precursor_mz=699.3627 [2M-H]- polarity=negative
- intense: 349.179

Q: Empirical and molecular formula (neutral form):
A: C19H22N6O
Q: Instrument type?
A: Bruker timsTOF Pro 2
Q: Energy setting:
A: 40 eV
Q: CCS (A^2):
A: 259.4
